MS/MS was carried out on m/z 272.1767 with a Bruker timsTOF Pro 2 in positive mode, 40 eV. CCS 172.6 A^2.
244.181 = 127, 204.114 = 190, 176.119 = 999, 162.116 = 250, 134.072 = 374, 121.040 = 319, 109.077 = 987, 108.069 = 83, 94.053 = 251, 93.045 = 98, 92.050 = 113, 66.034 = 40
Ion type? [M+H]+. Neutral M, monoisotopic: 271.1685. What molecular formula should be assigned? C16H21N3O. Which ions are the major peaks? 176.119 C10H14N3+, 134.072 C7H8N3+, 121.040 C6H5N2O+. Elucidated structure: O=C(c1ccnc(NC2CCCC2)c1)N1CC2CC1C2.
